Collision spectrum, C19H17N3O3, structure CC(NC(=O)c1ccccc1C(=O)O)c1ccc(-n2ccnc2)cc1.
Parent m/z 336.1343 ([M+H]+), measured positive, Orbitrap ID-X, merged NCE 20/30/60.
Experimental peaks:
336.1344/100% "C19H18N3O3+"; 171.0916/91% "C11H11N2+"; 188.1181/66% "C11H14N3+"; 173.0945/36% "C10H11N3+"; 172.0865/12% "C10H10N3+"; 144.0804/9%; 69.0444/9% "C3H5N2+"; 156.0678/6% "C10H8N2+"; 172.1000/6%; 105.0569/6% "C7H7N+"; 117.0695/4%; 145.0758/3% "C9H9N2+"
